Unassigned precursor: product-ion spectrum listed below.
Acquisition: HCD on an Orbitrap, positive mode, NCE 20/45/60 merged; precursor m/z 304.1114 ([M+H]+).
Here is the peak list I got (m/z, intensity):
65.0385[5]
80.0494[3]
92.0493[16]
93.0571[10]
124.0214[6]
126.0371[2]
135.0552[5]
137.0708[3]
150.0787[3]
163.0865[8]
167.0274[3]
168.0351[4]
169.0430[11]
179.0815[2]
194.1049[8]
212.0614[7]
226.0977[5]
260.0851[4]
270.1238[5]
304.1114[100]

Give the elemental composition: C15H17N3O2S. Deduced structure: O=c1nc(SCc2ccncc2)c2c(n1CCO)CCC2.
